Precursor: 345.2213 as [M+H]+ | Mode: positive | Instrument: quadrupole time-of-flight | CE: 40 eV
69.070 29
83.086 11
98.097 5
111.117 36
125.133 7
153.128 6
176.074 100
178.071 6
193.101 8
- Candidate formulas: C17H32N2O3S (+1.9 ppm), C18H25FN6 (+4.5 ppm), C10H29FN8O2S (+6.4 ppm), C19H30F2O3 (-6.6 ppm), C9H29ClN10O2 (-6.8 ppm); 26 CHNOPSFCl formulas within 10 ppm
- Formula: C17H32N2O3S
- Write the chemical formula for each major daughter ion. 176.074 C7H14NO2S+; 111.117 C8H15+; 69.070 C5H9+
- Substructures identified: amide, sulfonamide, piperidine
- SMILES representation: CC1(C)CCCCC1CC(=O)NCC1CCN(S(C)(=O)=O)CC1
